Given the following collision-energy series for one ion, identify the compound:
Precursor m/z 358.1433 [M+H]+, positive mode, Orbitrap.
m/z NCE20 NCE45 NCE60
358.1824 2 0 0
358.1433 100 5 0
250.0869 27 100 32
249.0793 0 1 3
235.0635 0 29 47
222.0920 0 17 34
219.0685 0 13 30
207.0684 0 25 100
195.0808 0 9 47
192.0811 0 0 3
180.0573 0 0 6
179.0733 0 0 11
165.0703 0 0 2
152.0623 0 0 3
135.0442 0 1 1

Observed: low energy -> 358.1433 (C23H20NO3+) base peak; high energy -> 207.0684 (C14H9NO+) base peak.
Formula	C23H19NO3
Smiles	COc1ccc(C(=C2C(=O)Nc3ccccc32)c2ccc(OC)cc2)cc1
